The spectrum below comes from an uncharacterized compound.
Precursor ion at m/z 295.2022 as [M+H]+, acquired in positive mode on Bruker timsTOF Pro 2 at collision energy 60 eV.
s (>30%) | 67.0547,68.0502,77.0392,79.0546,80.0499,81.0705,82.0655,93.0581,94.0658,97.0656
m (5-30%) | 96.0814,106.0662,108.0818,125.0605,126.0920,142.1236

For [M+H]+ the neutral molecule weighs 295.2022 - 1.0073 = 294.1949.
With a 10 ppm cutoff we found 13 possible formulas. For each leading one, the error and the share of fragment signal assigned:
C9H26N8OS -0.4 ppm, 60%
C16H26N2O3 +2.0 ppm, 100%
C10H27N6O2P +5.5 ppm, 62%
C14H23FN6 -6.5 ppm, 84%
C9H23FN8O2 +7.2 ppm, 62%
With C16H26N2O3, the peak at m/z 97.0656 becomes C6H9O+; with C14H23FN6 it stays unassigned.
Top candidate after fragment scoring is C16H26N2O3 at +2.0 ppm with RDBE 5.
Explained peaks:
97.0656 C6H9O+, loss of C10H18N2O2
94.0658 C6H8N+, loss of C10H19NO3
82.0655 C5H8N+, loss of C11H19NO3
81.0705 C6H9+, loss of C10H18N2O3
80.0499 C5H6N+, loss of C11H21NO3
79.0546 C6H7+, loss of C10H20N2O3
77.0392 C6H5+, loss of C10H22N2O3
68.0502 C4H6N+, loss of C12H21NO3
67.0547 C5H7+, loss of C11H20N2O3
Substructures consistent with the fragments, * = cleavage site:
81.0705 *CC1(*)CCCC1
79.0546 *CC1(*)CCCC1
67.0547 *C1(*)CCCC1
Conclusion: rac-9-[(3aR,7aR)-octahydropyrano[3,4-c]pyrrole-3a-carbonyl]-6-oxa-9-azaspiro[4.5]decane, C16H26N2O3, O=C(N1CCOC2(CCCC2)C1)C12CNCC1CCOC2.
